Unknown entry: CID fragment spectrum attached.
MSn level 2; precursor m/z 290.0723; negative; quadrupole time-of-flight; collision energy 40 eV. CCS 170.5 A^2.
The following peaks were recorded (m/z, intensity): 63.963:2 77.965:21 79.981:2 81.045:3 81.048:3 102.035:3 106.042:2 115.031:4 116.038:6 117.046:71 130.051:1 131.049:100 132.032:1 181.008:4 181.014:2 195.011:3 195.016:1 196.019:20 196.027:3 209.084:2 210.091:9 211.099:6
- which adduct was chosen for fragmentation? [M-H]-
- What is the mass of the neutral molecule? 291.0790
- Annotate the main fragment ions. 210.091 C12H10N4-, 196.019 C7H6N3O2S-, 117.046 C7H5N2-, 116.038 C7H4N2-, 77.965 NO2S-
- Note: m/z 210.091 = C12H10N4-
- Loss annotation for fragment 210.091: H2NO2S
- Candidate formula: C12H13N5O2S
- How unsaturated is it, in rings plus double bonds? 9
- Structure, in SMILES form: Cn1cc(CNc2ccc(S(N)(=O)=O)cc2C#N)cn1
